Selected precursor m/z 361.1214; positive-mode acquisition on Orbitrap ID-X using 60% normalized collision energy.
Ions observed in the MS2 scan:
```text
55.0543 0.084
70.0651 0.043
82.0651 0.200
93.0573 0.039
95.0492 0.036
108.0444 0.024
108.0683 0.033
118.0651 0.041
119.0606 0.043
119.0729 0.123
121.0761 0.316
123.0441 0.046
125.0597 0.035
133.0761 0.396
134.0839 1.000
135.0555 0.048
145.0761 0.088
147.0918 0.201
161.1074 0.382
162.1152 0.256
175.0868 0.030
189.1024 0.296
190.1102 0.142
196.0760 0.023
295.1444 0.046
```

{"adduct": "[M+H]+", "neutral_mass": "360.1144", "precursor_ion": "C18H21N2O4S+", "formula": "C18H20N2O4S", "rdbe": "10", "smiles": "c1cc(OC)ccc1S(=O)(=O)Nc1cccc(N2CCCCC2=O)c1"}
